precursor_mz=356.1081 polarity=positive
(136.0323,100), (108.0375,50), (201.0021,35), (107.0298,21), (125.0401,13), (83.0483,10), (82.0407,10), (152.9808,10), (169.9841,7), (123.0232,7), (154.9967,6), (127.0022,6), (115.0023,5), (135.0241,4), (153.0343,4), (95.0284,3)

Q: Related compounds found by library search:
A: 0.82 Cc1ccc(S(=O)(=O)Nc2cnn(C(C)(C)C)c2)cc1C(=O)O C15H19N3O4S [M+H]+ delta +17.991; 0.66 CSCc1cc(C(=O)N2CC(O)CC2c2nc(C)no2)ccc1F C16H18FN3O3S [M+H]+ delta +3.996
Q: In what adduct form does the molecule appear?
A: [M+H]+
Q: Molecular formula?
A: C15H18FN3O4S
Q: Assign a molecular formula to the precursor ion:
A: C15H19FN3O4S+
Q: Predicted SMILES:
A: Cc1c(F)cc(C(=O)O)cc1S(=O)(=O)Nc1cnn(C(C)(C)C)c1
Q: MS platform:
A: Bruker timsTOF Pro 2
Q: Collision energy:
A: 60 eV
Q: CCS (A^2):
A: 246.5
